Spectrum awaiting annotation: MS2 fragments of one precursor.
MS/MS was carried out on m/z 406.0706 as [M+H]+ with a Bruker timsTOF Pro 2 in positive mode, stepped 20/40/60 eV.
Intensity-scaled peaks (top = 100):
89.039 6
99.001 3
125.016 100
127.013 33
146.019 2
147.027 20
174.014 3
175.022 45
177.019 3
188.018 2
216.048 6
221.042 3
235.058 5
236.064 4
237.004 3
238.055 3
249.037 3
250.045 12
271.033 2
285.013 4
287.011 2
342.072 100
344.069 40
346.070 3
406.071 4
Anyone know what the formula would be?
C20H20ClNO2S2
Deduced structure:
c1(CS(C)=O)c(C(=O)N(CC)Cc2cccc(Cl)c2)sc2ccccc12
What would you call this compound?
N-[(3-chlorophenyl)methyl]-N-ethyl-3-(methanesulfinylmethyl)-1-benzothiophene-2-carboxamide
